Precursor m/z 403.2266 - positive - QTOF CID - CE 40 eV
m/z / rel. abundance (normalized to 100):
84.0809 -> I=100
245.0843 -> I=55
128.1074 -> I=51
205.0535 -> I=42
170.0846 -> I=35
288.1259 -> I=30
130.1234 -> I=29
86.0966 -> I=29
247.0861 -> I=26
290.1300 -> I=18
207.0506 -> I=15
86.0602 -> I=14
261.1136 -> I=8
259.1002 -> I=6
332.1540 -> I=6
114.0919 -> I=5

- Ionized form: [M+H]+
- Write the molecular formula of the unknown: C22H31ClN4O
- Resolved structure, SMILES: C1CC1N(C)CC(O)CN1Cc2cnn(-c3ccccc3Cl)c2CC(C)(C)C1
